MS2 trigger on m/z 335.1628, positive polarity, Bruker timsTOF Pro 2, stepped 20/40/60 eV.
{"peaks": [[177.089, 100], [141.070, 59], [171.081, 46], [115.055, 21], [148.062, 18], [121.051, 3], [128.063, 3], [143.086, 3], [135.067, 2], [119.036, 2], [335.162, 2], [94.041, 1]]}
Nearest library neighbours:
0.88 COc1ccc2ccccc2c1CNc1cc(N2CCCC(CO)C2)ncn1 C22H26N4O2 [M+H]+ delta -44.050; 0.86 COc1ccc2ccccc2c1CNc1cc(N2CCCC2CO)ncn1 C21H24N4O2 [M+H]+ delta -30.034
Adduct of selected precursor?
[M+H]+
Formula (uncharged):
C18H18N6O
Annotate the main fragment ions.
177.089 C7H9N6+, 171.081 C12H11O+, 141.070 C11H9+
Translate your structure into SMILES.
COc1ccc2ccccc2c1CNc1nc(N)c2cnn(C)c2n1
